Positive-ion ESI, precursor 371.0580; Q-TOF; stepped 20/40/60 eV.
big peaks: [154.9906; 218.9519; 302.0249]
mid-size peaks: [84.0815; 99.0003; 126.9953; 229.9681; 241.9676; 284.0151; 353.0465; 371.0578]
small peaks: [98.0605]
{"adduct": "[M+H]+", "fragments": "353.0465 C14H14ClN4O3S+, 302.0249 C12H13ClNO4S+, 284.0151 C12H11ClNO3S+, 241.9676 C9H5ClNO3S+, 229.9681 C8H5ClNO3S+, 218.9519 C7H4ClO4S+, 84.0815 C5H10N+", "neutral_losses": "H2O (water) to 353.0465", "formula": "C14H15ClN4O4S", "smiles": "O=C(O)c1ccc(Cl)cc1S(=O)(=O)N1CCCC(n2ccnn2)C1", "name": "4-chloro-2-{[3-(1H-1,2,3-triazol-1-yl)piperidin-1-yl]sulfonyl}benzoic acid"}
